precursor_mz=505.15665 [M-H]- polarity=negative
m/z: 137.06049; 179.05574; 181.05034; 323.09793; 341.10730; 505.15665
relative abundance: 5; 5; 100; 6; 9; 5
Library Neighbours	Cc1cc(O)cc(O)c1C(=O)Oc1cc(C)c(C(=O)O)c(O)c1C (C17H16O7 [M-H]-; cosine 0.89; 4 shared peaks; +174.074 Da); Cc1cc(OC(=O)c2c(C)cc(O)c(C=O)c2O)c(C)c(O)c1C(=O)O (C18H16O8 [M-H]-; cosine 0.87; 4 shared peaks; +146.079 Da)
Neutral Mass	506.1636
Candidate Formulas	C15H29ClF2N8O5S (+0.2 ppm), C21H30O14 (+0.7 ppm), C15H27Cl2F3N10O2 (-1.6 ppm), C23H28Cl2F4N4 (+2.4 ppm), C16H31ClF4N2O9 (-3.0 ppm); 215 CHNOPSFCl formulas within 5 ppm
Formula	C21H30O14
Rdbe	7
Smiles	COc1cc(O)cc(C)c1C(=O)OC1C(CO)OC(OC2C(O)C(O)C(O)C(O)C2O)C(O)C1O
Instrument	Orbitrap ID-X
Collision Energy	20% (normalized)
